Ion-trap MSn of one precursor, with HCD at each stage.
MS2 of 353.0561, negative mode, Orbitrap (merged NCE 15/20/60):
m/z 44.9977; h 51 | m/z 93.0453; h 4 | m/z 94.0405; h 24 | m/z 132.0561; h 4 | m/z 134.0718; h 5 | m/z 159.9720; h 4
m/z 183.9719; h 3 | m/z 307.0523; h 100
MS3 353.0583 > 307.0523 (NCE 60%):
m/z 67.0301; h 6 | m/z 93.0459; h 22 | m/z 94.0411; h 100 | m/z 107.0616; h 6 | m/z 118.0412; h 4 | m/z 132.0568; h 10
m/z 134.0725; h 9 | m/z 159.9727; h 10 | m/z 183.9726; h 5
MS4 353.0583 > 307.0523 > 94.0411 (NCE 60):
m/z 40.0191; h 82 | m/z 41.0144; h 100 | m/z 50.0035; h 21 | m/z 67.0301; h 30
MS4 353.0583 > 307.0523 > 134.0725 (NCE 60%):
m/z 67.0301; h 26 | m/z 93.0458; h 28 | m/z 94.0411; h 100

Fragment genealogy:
C15H15Cl2N4O2- -(CH2O2)-> C14H13Cl2N4- -(C10H9Cl2N)-> C4H4N3-
C15H15Cl2N4O2- -(CH2O2)-> C14H13Cl2N4- -(C7H5Cl2N)-> C7H8N3-
Adduct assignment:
[M+HCOO]-
Deduce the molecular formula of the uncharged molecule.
C14H14Cl2N4
Which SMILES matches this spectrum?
Clc1ccc(N2CCC(Nc3cnccn3)C2)cc1Cl
